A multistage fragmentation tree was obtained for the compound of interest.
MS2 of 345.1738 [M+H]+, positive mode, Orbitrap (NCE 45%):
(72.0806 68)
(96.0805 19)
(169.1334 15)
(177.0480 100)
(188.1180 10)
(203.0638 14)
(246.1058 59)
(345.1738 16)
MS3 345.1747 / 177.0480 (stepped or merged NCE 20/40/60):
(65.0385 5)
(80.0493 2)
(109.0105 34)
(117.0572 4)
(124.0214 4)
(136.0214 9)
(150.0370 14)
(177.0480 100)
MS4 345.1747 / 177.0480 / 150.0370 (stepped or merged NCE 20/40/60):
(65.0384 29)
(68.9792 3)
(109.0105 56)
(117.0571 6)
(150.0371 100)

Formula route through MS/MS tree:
C18H25N4OS+, minus C9H16N2O gives C9H9N2S+, minus CHN gives C8H8NS+
Question: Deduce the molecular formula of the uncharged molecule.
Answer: C18H24N4OS
Question: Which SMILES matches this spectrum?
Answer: CC(C)N1CCC(N2CCN(c3nc4ccccc4s3)CC2)C1=O
